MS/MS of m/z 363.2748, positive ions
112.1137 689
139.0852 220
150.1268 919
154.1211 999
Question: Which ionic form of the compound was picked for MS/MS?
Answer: [M+NH4]+
Question: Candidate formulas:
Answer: C15H31F4N3O (+1.9 ppm), C20H31N3O2 (-1.9 ppm), C13H31N9S (-3.9 ppm), C17H32FN3O3 (-5.2 ppm), C18H36NO3P (-6.7 ppm); 12 CHNOPSFCl formulas within 10 ppm
Question: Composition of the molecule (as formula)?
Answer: C20H31N3O2
Question: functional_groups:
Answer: amide, tertiary amine, piperazine
Question: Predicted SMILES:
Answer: C1C=CCC1(C)C(=O)N1CCN(C)C(CNC(=O)C2(C)CC=CC2)C1
Question: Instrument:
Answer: Bruker timsTOF Pro 2
Question: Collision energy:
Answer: 40 eV
Question: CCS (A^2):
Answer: 187.7
